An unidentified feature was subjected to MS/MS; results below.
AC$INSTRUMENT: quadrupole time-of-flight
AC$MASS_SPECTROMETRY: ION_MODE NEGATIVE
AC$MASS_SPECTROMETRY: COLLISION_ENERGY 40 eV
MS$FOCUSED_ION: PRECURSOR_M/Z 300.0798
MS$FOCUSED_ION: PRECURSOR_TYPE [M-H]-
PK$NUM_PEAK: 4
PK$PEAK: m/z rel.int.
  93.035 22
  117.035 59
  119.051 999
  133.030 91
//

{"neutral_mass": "301.0870", "precursor_ion": "C17H15ClNO2-", "fragments": "133.030 C8H5O2-; 119.051 C8H7O-; 117.035 C8H5O-", "formula": "C17H16ClNO2", "rdbe": "10", "groups": "amide; benzene ring; aryl chloride", "smiles": "Cc1ccc(Cl)cc1CNC(=O)C1COc2ccccc21"}
